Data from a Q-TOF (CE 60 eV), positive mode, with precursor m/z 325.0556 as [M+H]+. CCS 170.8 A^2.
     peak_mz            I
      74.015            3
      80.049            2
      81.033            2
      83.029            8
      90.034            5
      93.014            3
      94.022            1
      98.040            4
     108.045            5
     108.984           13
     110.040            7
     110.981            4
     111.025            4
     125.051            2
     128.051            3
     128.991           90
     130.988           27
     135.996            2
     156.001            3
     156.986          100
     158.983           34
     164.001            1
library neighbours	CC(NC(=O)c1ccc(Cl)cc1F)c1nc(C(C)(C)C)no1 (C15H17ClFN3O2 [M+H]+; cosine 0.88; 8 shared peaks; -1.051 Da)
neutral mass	324.0477
formula	C15H11ClF2N2O2
fragments	156.986 C7H3ClFO+, 156.001 C7H4ClFN+, 128.991 C6H3ClF+, 110.040 C6H5FN+, 108.984 C6H2Cl+, 90.034 C6H4N+, 74.015 C6H2+
groups	amide, benzene ring, aryl fluoride, aryl chloride
smiles	CC(=O)Nc1cc(NC(=O)c2cc(Cl)ccc2F)ccc1F
